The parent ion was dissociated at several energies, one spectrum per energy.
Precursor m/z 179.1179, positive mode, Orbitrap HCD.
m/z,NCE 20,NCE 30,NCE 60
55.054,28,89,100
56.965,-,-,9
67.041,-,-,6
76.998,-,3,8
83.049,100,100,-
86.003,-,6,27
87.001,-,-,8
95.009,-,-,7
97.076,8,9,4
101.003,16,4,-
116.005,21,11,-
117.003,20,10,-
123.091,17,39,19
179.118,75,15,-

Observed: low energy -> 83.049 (C5H7O+) base peak; high energy -> 55.054 (C4H7+) base peak.
{"adduct": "[M+H-H2O]+", "formula": "C10H16N2O2", "smiles": "Cc1cc(C)n(C(C)C(C)C(=O)O)n1"}
